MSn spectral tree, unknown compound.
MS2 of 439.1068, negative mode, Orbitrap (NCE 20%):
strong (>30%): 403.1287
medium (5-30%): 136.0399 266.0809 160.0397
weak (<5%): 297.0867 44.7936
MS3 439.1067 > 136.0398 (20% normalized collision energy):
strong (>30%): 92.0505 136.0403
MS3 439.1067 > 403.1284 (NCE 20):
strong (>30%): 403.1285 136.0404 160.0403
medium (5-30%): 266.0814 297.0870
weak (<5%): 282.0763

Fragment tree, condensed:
C23H20ClN2O5- -(C16H14ClNO3)-> C7H6NO2-
C23H20ClN2O5- -(ClH)-> C23H19N2O5-
1. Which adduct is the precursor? [M+Cl]-
2. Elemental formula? C23H20N2O5
3. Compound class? Amino acids, peptides, and analogues
4. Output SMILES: O=C(O)c1ccc(NC(=O)C(Cc2ccc(O)cc2)NC(=O)c2ccccc2)cc1
5. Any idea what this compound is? bentiromide
